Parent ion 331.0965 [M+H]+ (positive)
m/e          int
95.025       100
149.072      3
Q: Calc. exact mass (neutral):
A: 330.0884
Q: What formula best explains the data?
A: C16H15ClN4O2
Q: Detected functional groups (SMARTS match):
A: methoxy, benzene ring, pyrazole, aryl chloride
Q: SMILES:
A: COc1c(Cl)cccc1-c1noc(-c2cnn(CC3CC3)c2)n1
Q: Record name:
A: 3-(3-chloro-2-methoxyphenyl)-5-[1-(cyclopropylmethyl)-1H-pyrazol-4-yl]-1,2,4-oxadiazole
Q: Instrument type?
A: Bruker timsTOF Pro 2
Q: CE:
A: 60 eV
Q: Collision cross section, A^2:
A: 177.1
